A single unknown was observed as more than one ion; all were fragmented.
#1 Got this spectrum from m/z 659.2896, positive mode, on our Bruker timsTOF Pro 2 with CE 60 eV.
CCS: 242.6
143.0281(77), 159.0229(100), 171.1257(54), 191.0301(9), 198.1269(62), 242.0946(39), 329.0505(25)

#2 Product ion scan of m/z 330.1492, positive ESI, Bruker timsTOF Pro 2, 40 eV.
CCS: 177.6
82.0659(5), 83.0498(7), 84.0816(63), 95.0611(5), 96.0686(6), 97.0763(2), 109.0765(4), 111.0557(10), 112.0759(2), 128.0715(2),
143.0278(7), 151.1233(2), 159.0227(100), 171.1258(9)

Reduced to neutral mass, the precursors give 329.1412 from 659.2896 as [2M+H]+; 329.1419 from 330.1492 as [M+H]+.
Formula: C14H23N3O4S
Fragments: from the [2M+H]+ precursor, 242.0946 C10H16N3O2S+, 143.0281 C5H7N2OS+
Smiles: C1N(S(=O)(=O)c2cnn(C)c2C)CC2(CCOC2)OC1(C)C
